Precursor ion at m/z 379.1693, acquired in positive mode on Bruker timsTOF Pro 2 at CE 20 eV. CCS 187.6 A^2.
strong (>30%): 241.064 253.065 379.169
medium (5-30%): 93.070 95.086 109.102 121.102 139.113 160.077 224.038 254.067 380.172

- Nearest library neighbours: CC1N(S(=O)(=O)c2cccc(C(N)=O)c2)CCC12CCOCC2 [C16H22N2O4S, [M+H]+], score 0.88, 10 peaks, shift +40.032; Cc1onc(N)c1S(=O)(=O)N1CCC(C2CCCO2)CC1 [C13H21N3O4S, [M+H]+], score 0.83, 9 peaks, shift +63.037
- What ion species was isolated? [M+H]+
- Possible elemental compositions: C19H26N2O4S (+1.8 ppm), C17H23FN6OS (-4.7 ppm), C15H26N2O9 (-4.8 ppm), C16H30N2O4S2 (-7.1 ppm); 96 CHNOPSFCl formulas within 10 ppm
- So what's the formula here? C19H26N2O4S
- Enter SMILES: C1CC2(CCOCC2)C(C)N1S(=O)(=O)c1ccc2c(c1)N(C(C)=O)CC2
